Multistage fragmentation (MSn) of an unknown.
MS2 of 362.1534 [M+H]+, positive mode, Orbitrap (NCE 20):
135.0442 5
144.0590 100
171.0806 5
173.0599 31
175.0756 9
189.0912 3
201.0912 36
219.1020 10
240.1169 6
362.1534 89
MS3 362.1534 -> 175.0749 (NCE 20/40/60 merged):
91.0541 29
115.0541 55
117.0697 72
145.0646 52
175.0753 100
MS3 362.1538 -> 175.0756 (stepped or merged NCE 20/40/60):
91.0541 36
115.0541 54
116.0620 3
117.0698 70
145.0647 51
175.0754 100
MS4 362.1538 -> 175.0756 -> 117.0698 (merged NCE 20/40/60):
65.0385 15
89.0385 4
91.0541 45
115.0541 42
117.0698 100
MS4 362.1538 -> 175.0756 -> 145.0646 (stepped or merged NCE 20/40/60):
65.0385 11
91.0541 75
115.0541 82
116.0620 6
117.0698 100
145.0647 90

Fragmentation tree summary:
C18H24N3O3S+ -(C7H13N3OS)-> C11H11O2+ -(C2H2O2)-> C9H9+
C18H24N3O3S+ -(C7H13N3OS)-> C11H11O2+ -(CH2O)-> C10H9O+
Which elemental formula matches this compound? C18H23N3O3S. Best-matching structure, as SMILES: CCCc1nsc(NCC2(c3ccc4c(c3)OCO4)CCOCC2)n1.
